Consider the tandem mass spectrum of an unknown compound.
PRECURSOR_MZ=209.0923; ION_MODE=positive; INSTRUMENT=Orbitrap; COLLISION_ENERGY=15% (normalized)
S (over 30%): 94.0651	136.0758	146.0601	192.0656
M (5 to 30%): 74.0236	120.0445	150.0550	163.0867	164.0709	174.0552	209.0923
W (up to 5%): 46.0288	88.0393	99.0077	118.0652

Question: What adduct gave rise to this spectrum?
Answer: [M+H]+
Question: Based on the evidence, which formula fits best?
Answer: C10H12N2O3
Question: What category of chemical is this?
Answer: Organooxygen compounds / Carbonyl compounds
Question: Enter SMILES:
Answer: Nc1ccccc1C(=O)CC(N)C(=O)O
Question: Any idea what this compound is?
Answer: kynurenine
